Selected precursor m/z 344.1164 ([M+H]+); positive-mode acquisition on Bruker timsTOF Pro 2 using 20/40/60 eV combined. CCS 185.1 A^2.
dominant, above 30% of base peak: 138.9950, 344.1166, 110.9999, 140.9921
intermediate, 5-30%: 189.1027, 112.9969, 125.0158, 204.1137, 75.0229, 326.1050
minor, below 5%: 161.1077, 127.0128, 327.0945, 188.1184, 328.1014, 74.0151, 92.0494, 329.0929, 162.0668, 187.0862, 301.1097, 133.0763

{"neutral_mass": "343.1088", "neutral_losses": "H2O (water) to 326.1050", "diagnostic_ions": "125.0158 = chlorobenzyl", "formula": "C18H18ClN3O2", "groups": "amide; aniline nitrogen; benzene ring; pyrrolidine; aryl chloride", "smiles": "NC(=O)c1ccc(N2CCCC2)c(NC(=O)c2ccc(Cl)cc2)c1", "name": "3-(4-chlorobenzamido)-4-(pyrrolidin-1-yl)benzamide"}
